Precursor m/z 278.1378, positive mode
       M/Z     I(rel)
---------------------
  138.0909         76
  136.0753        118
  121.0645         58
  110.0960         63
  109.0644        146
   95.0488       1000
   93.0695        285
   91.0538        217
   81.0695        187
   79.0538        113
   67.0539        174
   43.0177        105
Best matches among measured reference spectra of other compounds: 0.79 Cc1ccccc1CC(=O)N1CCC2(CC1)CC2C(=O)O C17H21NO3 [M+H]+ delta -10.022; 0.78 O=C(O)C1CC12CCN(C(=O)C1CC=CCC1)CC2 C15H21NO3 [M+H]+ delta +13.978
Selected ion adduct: [M+H]+
Elemental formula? C15H19NO4
Structural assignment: Cc1ccc(CC(=O)N2CCC3(CC2)CC3C(=O)O)o1
Instrument: Orbitrap ID-X
CE: NCE 60
